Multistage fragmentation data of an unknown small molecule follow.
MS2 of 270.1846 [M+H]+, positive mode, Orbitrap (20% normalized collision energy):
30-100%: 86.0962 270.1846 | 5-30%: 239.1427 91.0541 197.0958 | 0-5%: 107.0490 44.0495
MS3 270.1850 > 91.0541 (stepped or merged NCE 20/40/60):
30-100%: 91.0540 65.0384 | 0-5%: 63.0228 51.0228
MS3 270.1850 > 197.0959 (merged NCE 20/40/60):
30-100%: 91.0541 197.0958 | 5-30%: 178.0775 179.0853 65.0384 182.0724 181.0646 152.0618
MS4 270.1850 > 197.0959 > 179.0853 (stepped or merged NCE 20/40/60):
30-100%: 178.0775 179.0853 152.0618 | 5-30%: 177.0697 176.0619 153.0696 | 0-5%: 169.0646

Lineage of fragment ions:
C18H24NO+ -(C11H17NO)-> C7H7+
C18H24NO+ -(C4H11N)-> C14H13O+ -(H2O)-> C14H11+
{"formula": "C18H23NO", "class": "Benzenoids > Benzene and substituted derivatives > Diphenylmethanes", "smiles": "CNCCCCOc1ccccc1Cc1ccccc1", "name": "Bifemelane"}
